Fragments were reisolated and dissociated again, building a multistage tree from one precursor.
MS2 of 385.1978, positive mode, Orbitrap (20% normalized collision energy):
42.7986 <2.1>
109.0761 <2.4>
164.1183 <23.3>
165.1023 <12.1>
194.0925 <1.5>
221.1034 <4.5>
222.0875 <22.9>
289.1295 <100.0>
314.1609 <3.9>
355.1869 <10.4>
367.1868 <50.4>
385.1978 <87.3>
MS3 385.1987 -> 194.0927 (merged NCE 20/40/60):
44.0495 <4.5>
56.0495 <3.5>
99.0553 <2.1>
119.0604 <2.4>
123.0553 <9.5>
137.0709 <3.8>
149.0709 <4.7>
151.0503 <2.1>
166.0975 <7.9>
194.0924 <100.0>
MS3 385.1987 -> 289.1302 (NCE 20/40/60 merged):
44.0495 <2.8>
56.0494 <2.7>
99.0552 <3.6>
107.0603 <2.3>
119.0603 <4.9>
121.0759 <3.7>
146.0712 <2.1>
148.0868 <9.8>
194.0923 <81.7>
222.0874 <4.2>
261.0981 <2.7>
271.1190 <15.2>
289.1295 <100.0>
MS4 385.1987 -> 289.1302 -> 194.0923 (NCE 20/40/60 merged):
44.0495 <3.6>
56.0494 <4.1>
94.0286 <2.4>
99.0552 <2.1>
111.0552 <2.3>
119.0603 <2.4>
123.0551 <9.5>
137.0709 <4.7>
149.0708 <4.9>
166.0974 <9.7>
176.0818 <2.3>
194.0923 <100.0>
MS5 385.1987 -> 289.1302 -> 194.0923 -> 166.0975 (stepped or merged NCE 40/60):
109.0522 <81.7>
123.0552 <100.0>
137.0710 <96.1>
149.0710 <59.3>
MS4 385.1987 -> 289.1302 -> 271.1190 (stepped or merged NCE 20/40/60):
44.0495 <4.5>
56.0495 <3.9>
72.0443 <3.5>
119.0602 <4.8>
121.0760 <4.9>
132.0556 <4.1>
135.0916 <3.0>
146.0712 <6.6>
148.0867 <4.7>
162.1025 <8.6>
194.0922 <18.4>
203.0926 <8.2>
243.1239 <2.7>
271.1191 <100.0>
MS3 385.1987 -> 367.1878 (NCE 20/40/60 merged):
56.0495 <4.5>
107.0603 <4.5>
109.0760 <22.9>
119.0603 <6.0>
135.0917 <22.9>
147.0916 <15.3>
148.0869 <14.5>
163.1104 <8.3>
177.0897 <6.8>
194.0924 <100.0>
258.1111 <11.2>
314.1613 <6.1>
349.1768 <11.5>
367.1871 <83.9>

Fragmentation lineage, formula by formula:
C19H25N6O3+ -(C10H13N3O)-> C9H12N3O2+
C19H25N6O3+ -(C5H8N2)-> C14H17N4O3+ -(C5H5NO)-> C9H12N3O2+ -(CO)-> C8H12N3O+
C19H25N6O3+ -(C5H8N2)-> C14H17N4O3+ -(H2O)-> C14H15N4O2+
C19H25N6O3+ -(H2O)-> C19H23N6O2+
1. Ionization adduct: [M+H]+
2. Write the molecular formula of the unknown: C19H24N6O3
3. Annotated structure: Cc1c(C2OCCC2NC(=O)c2cc(N3CCNC(=O)C3)ccn2)cnn1C
